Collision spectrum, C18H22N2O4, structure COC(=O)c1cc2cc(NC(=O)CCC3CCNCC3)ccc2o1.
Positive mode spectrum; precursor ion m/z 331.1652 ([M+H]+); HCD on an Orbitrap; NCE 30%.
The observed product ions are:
intense [> 30 %]: 140.1070 [C8H14NO+]. moderate [5–30 %]: 122.0964 [C8H12N+] 192.0656 [C10H10NO3+] 331.1656 [C18H23N2O4+]. faint [≤ 5 %]: 82.0650 [C5H8N+] 95.0854 [C7H11+] 96.0807 [C6H10N+].
